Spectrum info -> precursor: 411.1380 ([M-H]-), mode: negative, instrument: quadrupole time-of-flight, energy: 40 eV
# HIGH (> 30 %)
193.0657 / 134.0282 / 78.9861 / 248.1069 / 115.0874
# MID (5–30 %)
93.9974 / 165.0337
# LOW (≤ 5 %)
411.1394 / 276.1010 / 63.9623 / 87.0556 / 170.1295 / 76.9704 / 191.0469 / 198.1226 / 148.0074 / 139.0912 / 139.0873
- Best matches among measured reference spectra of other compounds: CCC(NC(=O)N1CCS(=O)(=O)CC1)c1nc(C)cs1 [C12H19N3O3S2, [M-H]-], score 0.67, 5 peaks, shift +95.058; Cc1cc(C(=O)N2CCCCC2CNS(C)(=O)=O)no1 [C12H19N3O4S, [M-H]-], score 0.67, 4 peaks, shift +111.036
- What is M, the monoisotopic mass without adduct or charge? 412.1450
- Assigned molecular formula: C14H28N4O6S2
- Determine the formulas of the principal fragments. 248.1069 C9H18N3O3S-; 134.0282 C4H8NO2S-; 115.0874 C5H11N2O-; 93.9974 CH4NO2S-; 78.9861 CH3O2S-
- SMILES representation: CC(NS(C)(=O)=O)C(=O)NC1CC(N(C)C(=O)C(C)(C)NS(C)(=O)=O)C1
